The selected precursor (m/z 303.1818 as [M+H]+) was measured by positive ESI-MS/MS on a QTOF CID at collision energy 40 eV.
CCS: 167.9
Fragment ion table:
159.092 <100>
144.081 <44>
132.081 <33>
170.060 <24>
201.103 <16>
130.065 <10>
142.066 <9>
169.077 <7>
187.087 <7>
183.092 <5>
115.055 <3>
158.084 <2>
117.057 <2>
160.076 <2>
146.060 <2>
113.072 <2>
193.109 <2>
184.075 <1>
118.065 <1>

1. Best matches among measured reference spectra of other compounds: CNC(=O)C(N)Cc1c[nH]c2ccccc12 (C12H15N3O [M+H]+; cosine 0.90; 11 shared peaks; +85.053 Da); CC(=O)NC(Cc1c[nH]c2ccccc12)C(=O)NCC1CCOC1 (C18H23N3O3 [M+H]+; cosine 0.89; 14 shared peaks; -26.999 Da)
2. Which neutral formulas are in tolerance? C16H22N4O2 (+0.8 ppm), C16H30OS2 (+2.4 ppm), C13H23FN4O3 (-3.0 ppm); 17 CHNOPSFCl formulas within 10 ppm
3. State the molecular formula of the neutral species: C16H22N4O2
4. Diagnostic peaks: 159.092 = tryptophan immonium, 130.065 = indolylmethyl (quinolinium)
5. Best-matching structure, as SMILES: CNCCC(=O)NC(Cc1c[nH]c2ccccc12)C(=O)NC
